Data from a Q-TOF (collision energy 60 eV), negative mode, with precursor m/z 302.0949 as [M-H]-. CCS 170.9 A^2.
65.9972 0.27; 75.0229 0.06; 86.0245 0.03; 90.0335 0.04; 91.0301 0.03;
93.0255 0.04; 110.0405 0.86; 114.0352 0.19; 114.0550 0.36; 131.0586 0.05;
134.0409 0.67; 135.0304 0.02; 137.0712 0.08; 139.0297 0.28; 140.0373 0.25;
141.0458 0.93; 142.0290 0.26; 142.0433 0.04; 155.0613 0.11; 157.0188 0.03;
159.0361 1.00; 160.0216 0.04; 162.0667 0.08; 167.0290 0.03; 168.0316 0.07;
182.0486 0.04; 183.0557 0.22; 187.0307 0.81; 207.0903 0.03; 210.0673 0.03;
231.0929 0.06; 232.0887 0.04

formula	C15H14FN3O3
rdbe	10
smiles	O=C(O)C1CCCN1C(=O)c1cnn(-c2ccccc2F)c1
